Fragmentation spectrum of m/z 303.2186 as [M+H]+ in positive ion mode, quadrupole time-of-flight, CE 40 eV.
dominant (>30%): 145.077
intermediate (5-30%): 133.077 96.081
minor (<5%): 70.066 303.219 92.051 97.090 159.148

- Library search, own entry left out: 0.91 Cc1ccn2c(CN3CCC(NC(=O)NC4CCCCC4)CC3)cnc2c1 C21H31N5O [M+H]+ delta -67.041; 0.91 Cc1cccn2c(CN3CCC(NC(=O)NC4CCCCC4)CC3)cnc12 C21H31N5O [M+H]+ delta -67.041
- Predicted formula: C17H26N4O
- Determine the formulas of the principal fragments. 145.077 C9H9N2+, 133.077 C8H9N2+, 96.081 C6H10N+
- Name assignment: 2-{1-methyl-4-[({8-methylimidazo[1,2-a]pyridin-3-yl}methyl)amino]piperidin-4-yl}ethan-1-ol
- Structure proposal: Cc1cccn2c(CNC3(CCO)CCN(C)CC3)cnc12
